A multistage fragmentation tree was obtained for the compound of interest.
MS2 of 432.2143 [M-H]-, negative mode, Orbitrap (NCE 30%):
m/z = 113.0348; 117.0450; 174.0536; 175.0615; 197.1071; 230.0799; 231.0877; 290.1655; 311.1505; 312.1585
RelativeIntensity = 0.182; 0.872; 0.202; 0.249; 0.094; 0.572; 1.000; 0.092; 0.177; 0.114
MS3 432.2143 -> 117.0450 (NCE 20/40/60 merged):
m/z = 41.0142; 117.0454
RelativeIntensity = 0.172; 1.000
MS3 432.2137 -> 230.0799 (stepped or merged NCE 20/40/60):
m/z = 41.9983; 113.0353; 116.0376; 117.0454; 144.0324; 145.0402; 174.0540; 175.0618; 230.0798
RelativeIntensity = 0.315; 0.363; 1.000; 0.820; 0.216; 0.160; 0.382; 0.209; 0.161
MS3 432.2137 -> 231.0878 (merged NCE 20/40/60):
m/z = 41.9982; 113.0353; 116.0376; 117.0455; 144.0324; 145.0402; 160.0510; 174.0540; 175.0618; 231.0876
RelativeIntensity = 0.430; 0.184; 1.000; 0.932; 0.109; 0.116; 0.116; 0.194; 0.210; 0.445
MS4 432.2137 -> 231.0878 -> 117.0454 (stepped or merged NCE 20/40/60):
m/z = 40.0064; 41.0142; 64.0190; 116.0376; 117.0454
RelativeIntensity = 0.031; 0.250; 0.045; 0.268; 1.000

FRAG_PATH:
C23H26N7O2- -(C16H21N5O2)-> C7H5N2-
FORMULA: C23H27N7O2
SMILES: c1cc(C(=O)NNC(=O)CC)ccc1-n1nnnc1C1(Nc2ccccc2)CCCCC1
